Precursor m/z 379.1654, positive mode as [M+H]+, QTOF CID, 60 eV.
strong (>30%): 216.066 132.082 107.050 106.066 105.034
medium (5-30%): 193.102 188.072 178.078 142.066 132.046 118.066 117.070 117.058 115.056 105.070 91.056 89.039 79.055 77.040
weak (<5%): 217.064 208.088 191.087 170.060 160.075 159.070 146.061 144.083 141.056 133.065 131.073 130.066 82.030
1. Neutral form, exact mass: 378.1580
2. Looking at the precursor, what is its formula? C22H23N2O4+
3. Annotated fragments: 216.066 C12H10NO3+; 132.082 C9H10N+; 107.050 C7H7O+; 106.066 C7H8N+; 105.034 C7H5O+
4. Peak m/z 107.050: C7H7O+
5. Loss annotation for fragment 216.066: C10H13NO
6. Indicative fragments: 105.034 = benzoyl; 91.056 = benzyl/tropylium; 77.040 = phenyl
7. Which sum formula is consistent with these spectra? C22H22N2O4
8. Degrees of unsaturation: 13
9. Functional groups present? amide; imide; benzene ring; morpholine
10. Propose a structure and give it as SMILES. O=C(c1ccc(CN2C(=O)CCC2=O)cc1)N1CCOC(c2ccccc2)C1
